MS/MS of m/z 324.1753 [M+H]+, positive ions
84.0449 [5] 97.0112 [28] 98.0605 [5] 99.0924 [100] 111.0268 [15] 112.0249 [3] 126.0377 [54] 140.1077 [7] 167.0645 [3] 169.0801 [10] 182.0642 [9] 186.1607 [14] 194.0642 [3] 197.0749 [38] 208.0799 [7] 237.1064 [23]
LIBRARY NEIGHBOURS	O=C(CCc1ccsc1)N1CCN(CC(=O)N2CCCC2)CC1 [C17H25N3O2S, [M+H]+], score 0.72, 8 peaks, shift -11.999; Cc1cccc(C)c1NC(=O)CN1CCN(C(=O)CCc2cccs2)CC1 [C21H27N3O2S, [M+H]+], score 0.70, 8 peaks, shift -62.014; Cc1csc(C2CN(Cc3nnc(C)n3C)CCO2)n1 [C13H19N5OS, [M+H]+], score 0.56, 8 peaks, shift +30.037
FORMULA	C16H25N3O2S
SMILES	CC(C)NC(=O)CN1CCN(C(=O)CCc2ccsc2)CC1
NAME	N-(propan-2-yl)-2-{4-[3-(thiophen-3-yl)propanoyl]piperazin-1-yl}acetamide
INSTRUMENT	Bruker timsTOF Pro 2
COLLISION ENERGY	40 eV
CCS	178.2
